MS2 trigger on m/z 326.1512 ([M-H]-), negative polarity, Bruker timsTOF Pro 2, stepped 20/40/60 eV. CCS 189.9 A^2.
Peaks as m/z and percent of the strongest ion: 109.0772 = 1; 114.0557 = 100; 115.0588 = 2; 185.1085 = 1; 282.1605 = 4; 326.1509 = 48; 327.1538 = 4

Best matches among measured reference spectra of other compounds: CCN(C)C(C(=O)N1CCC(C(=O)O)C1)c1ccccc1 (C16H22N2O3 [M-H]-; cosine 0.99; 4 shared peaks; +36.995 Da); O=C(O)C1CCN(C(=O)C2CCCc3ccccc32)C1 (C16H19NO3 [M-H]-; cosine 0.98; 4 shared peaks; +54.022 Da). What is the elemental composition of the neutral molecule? C18H21N3O3. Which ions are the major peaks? 282.1605 C17H20N3O-, 114.0557 C5H8NO2-. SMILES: c1(-n2nc(C)c(CC(=O)N3CCC(C(=O)O)C3)c2C)ccccc1.
